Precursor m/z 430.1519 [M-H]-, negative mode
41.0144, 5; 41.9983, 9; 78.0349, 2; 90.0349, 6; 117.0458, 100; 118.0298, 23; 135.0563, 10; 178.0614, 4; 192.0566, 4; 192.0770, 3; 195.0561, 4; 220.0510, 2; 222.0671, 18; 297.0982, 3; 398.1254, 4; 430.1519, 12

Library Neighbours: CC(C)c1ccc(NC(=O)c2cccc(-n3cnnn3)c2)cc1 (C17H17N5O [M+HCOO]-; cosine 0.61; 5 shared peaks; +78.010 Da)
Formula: C23H21N5O4
Fragments: 222.0671 C13H8N3O-; 118.0298 C7H4NO-; 117.0458 C7H5N2-
Smiles: COc1ccccc1C=NNC(=O)c1cccc(C(=O)NN=Cc2ccccc2OC)n1
Instrument: Orbitrap ID-X, MSn scans merged into one pseudo-MS2
Collision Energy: merged NCE 20/30/40/60
